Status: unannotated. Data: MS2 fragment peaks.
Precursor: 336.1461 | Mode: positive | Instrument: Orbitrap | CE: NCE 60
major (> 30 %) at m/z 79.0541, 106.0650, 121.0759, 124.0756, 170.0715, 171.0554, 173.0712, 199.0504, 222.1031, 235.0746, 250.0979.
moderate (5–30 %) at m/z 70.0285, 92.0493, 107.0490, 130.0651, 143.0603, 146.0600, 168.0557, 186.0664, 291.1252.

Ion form [M+H]+; neutral M computed as 336.1461 - 1.0073 = 335.1388.
Within 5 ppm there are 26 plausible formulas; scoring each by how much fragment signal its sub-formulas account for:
C9H19FN9O2P +1.5 ppm, 93%
C15H18FN5O3 -1.6 ppm, 78%
C18H17N5O2 +1.8 ppm, 100%
C13H18ClN9 +4.3 ppm, 79%
Best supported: C18H17N5O2, mass error +1.8 ppm, RDBE 13.
Taking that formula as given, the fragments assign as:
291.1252 C17H15N4O+, loss of formamide (or NH3 + CO) (CH3NO)
171.0554 C10H7N2O+, loss of C8H11N3O
170.0715 C10H8N3+, loss of C8H10N2O2
168.0557 C10H6N3+, loss of C8H12N2O2
124.0756 C7H10NO+, loss of C11H8N4O
107.0490 C7H7O+, loss of C11H11N5O
106.0650 C7H8N+, loss of C11H10N4O2
92.0493 C6H6N+, loss of C12H12N4O2
79.0541 C6H7+, loss of C12H11N5O2
Likely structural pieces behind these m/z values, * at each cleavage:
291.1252 *c1cccc(Nc2nccc(Nc3cc(O)ccc3C)n2)c1
170.0715 *c1cccc(Nc2nccc(*)n2)c1
168.0557 *c1cccc(Nc2nccc(*)n2)c1
124.0756 *Nc1cc(O)ccc1C
Matched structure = Lck inhibitor 2, C18H17N5O2, Cc1ccc(O)cc1Nc1ccnc(Nc2cccc(C(N)=O)c2)n1
